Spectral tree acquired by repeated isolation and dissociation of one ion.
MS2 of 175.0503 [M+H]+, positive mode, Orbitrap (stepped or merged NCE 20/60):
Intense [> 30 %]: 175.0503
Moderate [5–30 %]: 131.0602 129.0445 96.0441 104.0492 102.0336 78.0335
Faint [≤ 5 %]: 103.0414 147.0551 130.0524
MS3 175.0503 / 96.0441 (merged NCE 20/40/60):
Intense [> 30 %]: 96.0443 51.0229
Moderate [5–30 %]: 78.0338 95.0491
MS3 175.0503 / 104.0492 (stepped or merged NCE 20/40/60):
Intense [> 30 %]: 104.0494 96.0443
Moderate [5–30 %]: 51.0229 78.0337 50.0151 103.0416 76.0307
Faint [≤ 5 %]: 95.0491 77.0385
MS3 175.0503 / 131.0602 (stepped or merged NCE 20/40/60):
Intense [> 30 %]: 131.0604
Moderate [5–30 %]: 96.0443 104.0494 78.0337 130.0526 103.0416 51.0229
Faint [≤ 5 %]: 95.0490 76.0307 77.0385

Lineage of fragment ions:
C9H7N2O2+, minus CO2 gives C8H7N2+
1. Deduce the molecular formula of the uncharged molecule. C9H6N2O2
2. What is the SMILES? n1ccc2nccc(C(=O)O)c2c1
